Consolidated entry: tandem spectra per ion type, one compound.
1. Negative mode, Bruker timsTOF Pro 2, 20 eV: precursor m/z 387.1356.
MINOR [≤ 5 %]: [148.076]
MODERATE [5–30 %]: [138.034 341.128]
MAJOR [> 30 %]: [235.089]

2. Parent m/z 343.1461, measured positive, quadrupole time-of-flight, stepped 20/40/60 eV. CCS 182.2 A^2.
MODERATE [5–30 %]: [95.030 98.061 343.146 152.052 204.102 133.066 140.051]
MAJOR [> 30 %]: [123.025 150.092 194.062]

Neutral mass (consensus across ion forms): 342.1374 from 387.1356 as [M+HCOO]-; 342.1388 from 343.1461 as [M+H]+
- Molecular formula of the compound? C19H19FN2O3
- Fragmentation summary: from the [M+HCOO]- precursor, 341.128 C19H18FN2O3-, 235.089 C12H12FN2O2-
- Proposed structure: O=C(NCCC(=O)N1CCOc2ccccc2C1)c1cccc(F)c1
